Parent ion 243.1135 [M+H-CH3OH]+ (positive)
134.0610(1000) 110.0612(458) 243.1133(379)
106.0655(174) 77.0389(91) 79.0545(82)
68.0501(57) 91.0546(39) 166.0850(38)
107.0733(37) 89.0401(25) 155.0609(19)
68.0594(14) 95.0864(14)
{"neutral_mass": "274.1317", "formula": "C15H18N2O3", "smiles": "COC(=O)c1ccc(NCc2c(C)noc2C)c(C)c1", "instrument": "Bruker timsTOF Pro 2", "collision_energy": "20/40/60 eV combined", "ccs": "157.3"}
